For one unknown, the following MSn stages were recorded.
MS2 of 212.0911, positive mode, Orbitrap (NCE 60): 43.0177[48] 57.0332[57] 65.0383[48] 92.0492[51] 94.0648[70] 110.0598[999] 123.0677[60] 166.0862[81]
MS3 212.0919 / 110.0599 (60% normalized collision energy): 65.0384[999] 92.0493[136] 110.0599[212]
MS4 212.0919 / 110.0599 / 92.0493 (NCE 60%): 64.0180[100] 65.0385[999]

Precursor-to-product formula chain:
C10H14NO4+, minus C4H6O3 gives C6H8NO+, minus H2O gives C6H6N+
Q: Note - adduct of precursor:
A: [M+H]+
Q: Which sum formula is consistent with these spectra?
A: C10H13NO4
Q: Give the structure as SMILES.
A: C(=O)(O)C(C)(O)Cn1c(C)cccc1=O
